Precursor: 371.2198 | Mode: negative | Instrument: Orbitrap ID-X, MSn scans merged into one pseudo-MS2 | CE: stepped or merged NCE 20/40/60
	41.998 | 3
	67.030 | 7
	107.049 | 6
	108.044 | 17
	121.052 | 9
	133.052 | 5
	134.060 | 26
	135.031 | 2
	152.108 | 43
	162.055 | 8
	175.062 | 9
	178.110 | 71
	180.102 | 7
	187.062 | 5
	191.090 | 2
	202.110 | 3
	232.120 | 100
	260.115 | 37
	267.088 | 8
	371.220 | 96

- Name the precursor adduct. [M-H]-
- Neutral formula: C19H28N6O2
- Main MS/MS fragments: 260.115 C12H14N5O2-, 232.120 C11H14N5O-, 178.110 C8H12N5-, 175.062 C8H7N4O-, 152.108 C9H14NO-, 134.060 C6H6N4-, 121.052 C5H5N4-, 108.044 C4H4N4-
- Structure, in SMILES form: N1CCN(c2ncc(NC(=O)C3CC(=O)N(C4CCCCC4)C3)cn2)CC1
